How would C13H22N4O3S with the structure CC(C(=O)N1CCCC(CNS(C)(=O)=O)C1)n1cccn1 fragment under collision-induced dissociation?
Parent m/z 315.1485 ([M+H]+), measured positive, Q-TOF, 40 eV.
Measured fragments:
95.0612:999 193.1013:788 219.1167:363 96.0816:248 191.0857:152 98.0973:122 72.0811:111 174.0589:93 87.0919:86 129.1032:63 195.0983:58 247.1121:47 68.0498:47 84.0810:45 94.0661:26 152.1070:26 69.0449:23 111.0920:23 141.1039:21
